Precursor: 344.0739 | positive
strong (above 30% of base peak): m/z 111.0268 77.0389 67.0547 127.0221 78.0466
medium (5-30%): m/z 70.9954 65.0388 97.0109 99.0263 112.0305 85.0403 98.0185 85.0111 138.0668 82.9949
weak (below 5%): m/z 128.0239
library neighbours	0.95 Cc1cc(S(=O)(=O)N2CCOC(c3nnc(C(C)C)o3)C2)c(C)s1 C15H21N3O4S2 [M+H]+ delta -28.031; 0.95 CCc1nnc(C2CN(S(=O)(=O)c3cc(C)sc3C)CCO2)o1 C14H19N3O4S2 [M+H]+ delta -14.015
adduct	[M+H]+
formula	C13H17N3O4S2
smiles	c1(C)cc(S(=O)(=O)N2CCOC(c3nnc(C)o3)C2)c(C)s1
name	4-[(2,5-dimethylthiophen-3-yl)sulfonyl]-2-(5-methyl-1,3,4-oxadiazol-2-yl)morpholine
instrument	Bruker timsTOF Pro 2
collision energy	60 eV
ccs	172.2
